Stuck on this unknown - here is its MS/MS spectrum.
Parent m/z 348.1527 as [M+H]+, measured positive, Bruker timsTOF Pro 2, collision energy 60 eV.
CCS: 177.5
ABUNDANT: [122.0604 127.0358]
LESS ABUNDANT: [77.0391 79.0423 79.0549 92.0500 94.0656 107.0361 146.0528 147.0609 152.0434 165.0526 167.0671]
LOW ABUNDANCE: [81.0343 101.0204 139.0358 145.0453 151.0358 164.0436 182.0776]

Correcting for [M+H]+, the parent compound comes out at 348.1527 - 1.0073 = 347.1454 Da.
Elemental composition C18H19F2N3O2 (+2.6 ppm, RDBE 10), picked from 60 formulas within 10 ppm.
Identify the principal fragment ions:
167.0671 C10H9F2+, loss of C8H11N3O2
152.0434 C9H6F2+, loss of C9H14N3O2
127.0358 C7H5F2+, loss of C11H15N3O2
122.0604 C7H8NO+, loss of C11H12F2N2O
107.0361 C6H5NO+, loss of C12H15F2N2O
94.0656 C6H8N+, loss of C12H12F2N2O2
77.0391 C6H5+, loss of C12H15F2N3O2; phenyl
Annotated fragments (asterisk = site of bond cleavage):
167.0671 *CCCC(*)c1ccc(F)c(F)c1
152.0434 *CCC(*)c1ccc(F)c(F)c1
127.0358 *C(*)c1ccc(F)c(F)c1
122.0604 *Cc1cccc(OC)n1
Solution: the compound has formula C18H19F2N3O2 and SMILES COc1cccc(CNC(=O)N2CCCC2c2ccc(F)c(F)c2)n1.
